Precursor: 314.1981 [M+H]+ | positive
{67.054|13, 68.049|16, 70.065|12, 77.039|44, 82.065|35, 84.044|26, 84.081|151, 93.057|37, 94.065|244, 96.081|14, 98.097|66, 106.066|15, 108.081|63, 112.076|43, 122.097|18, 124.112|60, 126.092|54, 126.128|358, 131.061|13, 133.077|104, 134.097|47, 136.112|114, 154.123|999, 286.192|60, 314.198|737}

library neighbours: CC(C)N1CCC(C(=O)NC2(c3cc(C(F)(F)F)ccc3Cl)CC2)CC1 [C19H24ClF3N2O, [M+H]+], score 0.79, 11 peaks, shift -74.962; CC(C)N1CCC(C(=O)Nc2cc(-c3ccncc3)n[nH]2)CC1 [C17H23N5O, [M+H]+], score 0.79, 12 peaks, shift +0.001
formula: C17H23N5O
fragments: 154.123 C9H16NO+; 136.112 C9H14N+; 126.128 C8H16N+; 94.065 C6H8N+; 84.081 C5H10N+
diagnostic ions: 84.081 = tetrahydropyridinium (piperidine type); 77.039 = phenyl
smiles: C1CC(C(=O)Nc2ccccc2-n2ccnn2)CCN1CCC
instrument: Bruker timsTOF Pro 2
collision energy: 20/40/60 eV combined
ccs: 173.3
